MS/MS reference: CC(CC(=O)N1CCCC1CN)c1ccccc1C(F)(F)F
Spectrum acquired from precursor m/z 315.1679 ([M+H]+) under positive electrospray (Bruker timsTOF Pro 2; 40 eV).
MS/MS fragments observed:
masses <- c(84.081, 153.052, 173.058, 159.042, 298.142, 133.046, 147.061, 167.067, 255.150, 144.082, 126.092, 101.108, 187.074, 315.169)
heights <- c(100, 75, 75, 41, 35, 21, 13, 8, 7, 6, 6, 5, 3, 2)
assignment <- c("C5H10N+", NA, "C9H8F3+", "C8H6F3+", "C16H19F3NO+", NA, "C10H8F+", "C10H9F2+", "C16H19N2O+", NA, "C7H12NO+", "C5H13N2+", "C10H10F3+", "C16H22F3N2O+")
